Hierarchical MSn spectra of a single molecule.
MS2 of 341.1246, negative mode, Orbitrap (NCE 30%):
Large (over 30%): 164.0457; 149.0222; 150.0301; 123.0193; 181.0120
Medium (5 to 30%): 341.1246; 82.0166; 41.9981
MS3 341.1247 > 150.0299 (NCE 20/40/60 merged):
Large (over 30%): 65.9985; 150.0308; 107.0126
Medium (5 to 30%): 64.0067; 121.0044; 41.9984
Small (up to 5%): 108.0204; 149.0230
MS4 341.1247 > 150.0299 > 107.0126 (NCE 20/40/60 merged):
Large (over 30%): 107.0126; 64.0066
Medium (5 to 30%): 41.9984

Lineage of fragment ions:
C17H17N4O4- -(C11H13NO2)-> C6H4N3O2- -(C2H3O)-> C4HN3O-
How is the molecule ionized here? [M-H]-. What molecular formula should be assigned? C17H18N4O4. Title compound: N-[(4-ETHOXYPHENYL)METHYL]-2-{3-METHYL-4-OXO-4H,5H-[1,2]OXAZOLO[5,4-D]PYRIMIDIN-5-YL}ACETAMIDE. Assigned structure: CCOc1ccc(CNC(=O)Cn2cnc3onc(C)c3c2=O)cc1.
